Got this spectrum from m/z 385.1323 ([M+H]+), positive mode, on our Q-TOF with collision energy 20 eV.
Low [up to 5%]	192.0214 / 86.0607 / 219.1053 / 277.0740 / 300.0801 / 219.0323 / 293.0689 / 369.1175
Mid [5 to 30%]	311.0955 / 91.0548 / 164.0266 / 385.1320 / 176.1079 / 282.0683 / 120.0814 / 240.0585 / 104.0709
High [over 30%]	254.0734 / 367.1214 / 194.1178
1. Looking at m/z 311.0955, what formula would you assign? C18H16ClN2O+
2. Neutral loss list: H2O (water) to 367.1214
3. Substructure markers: 91.0548 = benzyl/tropylium
4. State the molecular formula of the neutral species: C21H21ClN2O3
5. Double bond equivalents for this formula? 12
6. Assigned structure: c1(CC(=O)N(Cc2ccccc2)CC(C)C(=O)O)c[nH]c2cc(Cl)ccc12
